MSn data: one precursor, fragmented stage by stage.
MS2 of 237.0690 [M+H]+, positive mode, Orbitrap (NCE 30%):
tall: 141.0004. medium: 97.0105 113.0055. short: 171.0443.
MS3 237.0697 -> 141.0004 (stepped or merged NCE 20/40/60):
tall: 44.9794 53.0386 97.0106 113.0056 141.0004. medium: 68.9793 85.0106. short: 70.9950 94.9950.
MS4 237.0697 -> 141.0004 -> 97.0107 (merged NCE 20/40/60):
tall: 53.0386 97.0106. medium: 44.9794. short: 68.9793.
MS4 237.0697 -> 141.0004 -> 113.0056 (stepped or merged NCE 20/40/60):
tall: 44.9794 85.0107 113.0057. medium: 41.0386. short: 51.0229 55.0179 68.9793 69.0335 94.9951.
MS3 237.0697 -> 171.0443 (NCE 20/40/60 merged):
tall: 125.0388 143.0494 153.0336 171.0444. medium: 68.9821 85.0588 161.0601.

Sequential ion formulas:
C11H13N2O2S+ -(C5H8N2)-> C6H5O2S+ -(CO2)-> C5H5S+
C11H13N2O2S+ -(C5H8N2)-> C6H5O2S+ -(CO)-> C5H5OS+
Formula	C11H12N2O2S
Smiles	C(=O)(O)c1ccc(Cn2nc(C)cc2C)s1
